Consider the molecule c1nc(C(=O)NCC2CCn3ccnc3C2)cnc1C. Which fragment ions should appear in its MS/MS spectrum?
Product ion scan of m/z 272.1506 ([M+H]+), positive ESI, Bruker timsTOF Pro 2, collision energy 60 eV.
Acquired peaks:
**Low [<5%]** 66.035 [C4H4N+], 80.050 [C5H6N+]
**Mid [5-30%]** 81.045 [C4H5N2+], 82.053 [C4H6N2+], 93.045 [C5H5N2+], 95.061 [C5H7N2+], 106.053 [C6H6N2+], 107.061 [C6H7N2+], 120.068 [C7H8N2+], 133.077 [C8H9N2+], 135.092 [C8H11N2+]
**High [>30%]** 119.061 [C7H7N2+], 121.077 [C7H9N2+], 178.098 [C9H12N3O+]
CCS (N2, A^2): 164.4
